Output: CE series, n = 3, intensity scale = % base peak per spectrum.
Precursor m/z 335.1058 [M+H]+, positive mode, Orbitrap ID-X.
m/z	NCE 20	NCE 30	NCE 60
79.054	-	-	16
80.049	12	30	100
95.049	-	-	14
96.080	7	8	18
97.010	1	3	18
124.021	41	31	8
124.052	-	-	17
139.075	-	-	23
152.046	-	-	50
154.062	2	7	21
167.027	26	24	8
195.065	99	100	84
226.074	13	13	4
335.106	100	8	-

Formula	C16H18N2O4S
Smiles	COc1cc(C(=O)NN=Cc2ccsc2C)cc(OC)c1OC
Name	3,4,5-trimethoxy-N'-[(2-methyl-3-thienyl)methylene]benzohydrazide
